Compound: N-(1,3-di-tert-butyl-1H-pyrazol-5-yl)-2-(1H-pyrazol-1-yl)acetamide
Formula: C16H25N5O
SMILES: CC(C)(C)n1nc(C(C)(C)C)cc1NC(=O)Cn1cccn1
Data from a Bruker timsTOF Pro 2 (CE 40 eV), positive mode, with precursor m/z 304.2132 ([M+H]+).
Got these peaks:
strong (>30%): 81.045 [C4H5N2+] 124.052 [C5H6N3O+] 140.119 [C7H14N3+] 152.119 [C8H14N3+] 180.114 [C9H14N3O+]
medium (5-30%): 84.056 96.056 [C4H6N3+] 109.040 [C5H5N2O+] 137.096 150.103 [C8H12N3+] 168.114 [C8H14N3O+] 174.078 [C8H8N5+] 203.129 230.141 [C12H16N5+] 248.150 [C12H18N5O+]
weak (<5%): 108.056 [C5H6N3+] 112.051 166.098 [C8H12N3O+] 175.062 [C8H7N4O+] 231.124 [C12H15N4O+]
Ion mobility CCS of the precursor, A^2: 175.2
